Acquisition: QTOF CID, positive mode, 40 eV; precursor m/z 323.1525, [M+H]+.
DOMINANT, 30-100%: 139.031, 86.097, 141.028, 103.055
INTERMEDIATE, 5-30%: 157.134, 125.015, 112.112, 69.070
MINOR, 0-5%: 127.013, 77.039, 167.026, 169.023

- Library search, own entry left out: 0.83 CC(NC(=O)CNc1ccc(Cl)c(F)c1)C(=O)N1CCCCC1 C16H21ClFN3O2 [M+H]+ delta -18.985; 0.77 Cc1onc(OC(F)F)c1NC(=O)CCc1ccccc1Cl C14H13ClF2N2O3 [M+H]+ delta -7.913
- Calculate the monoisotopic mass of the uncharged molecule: 322.1448
- Empirical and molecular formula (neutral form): C17H23ClN2O2
- State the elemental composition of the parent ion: C17H24ClN2O2+
- Any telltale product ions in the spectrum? 125.015 = chlorobenzyl; 77.039 = phenyl
- What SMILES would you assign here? CC(NC(=O)CCc1ccccc1Cl)C(=O)NC1CCCC1
